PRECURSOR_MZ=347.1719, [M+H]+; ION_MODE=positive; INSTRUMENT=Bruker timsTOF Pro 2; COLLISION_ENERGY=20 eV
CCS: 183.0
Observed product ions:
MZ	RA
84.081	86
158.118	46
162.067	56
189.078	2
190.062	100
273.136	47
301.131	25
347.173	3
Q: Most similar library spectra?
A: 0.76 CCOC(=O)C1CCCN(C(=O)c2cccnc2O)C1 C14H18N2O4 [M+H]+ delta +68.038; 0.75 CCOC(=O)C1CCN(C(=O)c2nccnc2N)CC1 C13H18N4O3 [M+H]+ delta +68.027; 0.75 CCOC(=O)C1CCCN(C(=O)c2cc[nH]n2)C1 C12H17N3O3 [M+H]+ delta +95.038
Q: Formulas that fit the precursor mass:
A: C10H22N10O2S (-0.5 ppm), C17H22N4O4 (+1.5 ppm), C14H26N4O4S (-8.2 ppm); 54 CHNOPSFCl formulas within 10 ppm
Q: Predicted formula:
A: C17H22N4O4
Q: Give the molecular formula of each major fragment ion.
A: 273.136 C14H17N4O2+; 190.062 C9H8N3O2+; 162.067 C8H8N3O+; 158.118 C8H16NO2+; 84.081 C5H10N+
Q: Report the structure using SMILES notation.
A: CCOC(=O)C1(NC(=O)Cc2c(C)[nH]c3ccnn3c2=O)CCCC1
Q: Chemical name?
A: ethyl 1-(2-{5-methyl-7-oxo-4H,7H-pyrazolo[1,5-a]pyrimidin-6-yl}acetamido)cyclopentane-1-carboxylate
